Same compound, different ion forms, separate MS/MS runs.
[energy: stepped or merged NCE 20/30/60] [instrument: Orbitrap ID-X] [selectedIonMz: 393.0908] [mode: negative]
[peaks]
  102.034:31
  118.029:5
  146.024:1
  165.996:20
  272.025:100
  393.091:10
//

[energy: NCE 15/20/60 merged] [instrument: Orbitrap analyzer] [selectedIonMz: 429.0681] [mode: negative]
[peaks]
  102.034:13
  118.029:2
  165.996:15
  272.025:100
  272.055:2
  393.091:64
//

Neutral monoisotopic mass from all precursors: 394.0981 from 393.0908 as [M-H]-; 394.0987 from 429.0681 as [M+Cl]-.
formula	C21H18N2O4S
fragments	from the [M+Cl]- precursor, 393.091 C21H17N2O4S-; 102.034 C7H4N-
smiles	COc1ccc(CN(C2=NS(=O)(=O)c3ccccc32)c2ccc(O)cc2)cc1
